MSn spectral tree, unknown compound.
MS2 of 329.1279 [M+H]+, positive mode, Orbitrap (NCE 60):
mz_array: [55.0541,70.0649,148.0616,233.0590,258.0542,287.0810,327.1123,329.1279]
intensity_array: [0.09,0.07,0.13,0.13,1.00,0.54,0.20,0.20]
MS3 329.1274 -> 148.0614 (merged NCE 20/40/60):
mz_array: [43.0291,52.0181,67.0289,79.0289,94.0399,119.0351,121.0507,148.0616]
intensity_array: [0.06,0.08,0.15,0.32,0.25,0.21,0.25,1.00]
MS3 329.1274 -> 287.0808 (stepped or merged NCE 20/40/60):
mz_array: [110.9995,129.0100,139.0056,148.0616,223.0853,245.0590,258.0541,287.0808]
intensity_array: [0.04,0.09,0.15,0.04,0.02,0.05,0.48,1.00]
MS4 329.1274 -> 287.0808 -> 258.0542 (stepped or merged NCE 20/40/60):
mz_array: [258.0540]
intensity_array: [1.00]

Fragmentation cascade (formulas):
C16H18ClN6+ -(C10H12ClN)-> C6H6N5+
C16H18ClN6+ -(C3H6)-> C13H12ClN6+ -(CH3N)-> C12H9ClN5+
Question: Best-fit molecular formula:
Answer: C16H17ClN6
Question: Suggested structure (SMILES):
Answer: Cn1ncc2c(Nc3cccc(Cl)c3)nc(N3CCCC3)nc21
